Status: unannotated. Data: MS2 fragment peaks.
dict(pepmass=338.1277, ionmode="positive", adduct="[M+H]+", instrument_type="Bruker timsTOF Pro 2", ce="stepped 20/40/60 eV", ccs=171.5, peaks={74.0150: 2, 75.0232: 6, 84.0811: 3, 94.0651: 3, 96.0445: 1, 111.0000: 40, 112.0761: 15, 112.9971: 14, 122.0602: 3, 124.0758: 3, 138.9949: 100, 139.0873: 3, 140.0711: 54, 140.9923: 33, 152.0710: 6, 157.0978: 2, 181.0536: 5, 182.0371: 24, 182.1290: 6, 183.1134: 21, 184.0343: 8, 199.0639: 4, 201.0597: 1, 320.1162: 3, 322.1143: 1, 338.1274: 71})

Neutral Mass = 337.1193
Precursor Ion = C16H21ClN3O3+
Fragments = 183.1134 C9H15N2O2+; 182.1290 C9H16N3O+; 182.0371 C9H9ClNO+; 152.0710 C8H10NO2+; 140.0711 C7H10NO2+; 138.9949 C7H4ClO+; 112.0761 C6H10NO+; 111.0000 C6H4Cl+
Formula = C16H20ClN3O3
Rdbe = 8
Groups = amide; lactam; benzene ring; aryl chloride
Smiles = C(CNC(=O)C1CCN(C)C(=O)C1)NC(=O)c1ccccc1Cl
Name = 2-chloro-N-{2-[(1-methyl-2-oxopiperidin-4-yl)formamido]ethyl}benzamide
